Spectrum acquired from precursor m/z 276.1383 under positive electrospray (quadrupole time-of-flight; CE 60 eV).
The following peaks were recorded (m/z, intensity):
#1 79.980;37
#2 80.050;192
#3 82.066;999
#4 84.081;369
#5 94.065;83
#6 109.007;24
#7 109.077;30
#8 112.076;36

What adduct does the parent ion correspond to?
[M+H]+
Formula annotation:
C11H21N3O3S
Suggested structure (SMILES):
NS(=O)(=O)N1CCC(C(=O)NC2CCCC2)CC1
Which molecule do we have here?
N-cyclopentyl-1-sulfamoylpiperidine-4-carboxamide
